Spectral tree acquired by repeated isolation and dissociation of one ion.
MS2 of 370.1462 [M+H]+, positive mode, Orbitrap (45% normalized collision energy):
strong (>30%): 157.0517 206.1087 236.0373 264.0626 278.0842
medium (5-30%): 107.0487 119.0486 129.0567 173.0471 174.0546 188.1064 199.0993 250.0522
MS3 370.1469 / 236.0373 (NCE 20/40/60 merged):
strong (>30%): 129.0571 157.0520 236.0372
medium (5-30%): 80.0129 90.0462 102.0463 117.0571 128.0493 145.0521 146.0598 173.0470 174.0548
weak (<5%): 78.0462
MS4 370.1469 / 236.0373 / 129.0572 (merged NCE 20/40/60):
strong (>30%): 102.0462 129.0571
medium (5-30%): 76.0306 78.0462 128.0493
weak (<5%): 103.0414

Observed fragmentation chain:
C21H24NO3S+, minus C10H14 gives C11H10NO3S+
Formula: C21H23NO3S
Class: Stilbenes
Name: Imrecoxib
Smiles: CCCN1CC(c2ccc(S(C)(=O)=O)cc2)=C(c2ccc(C)cc2)C1=O
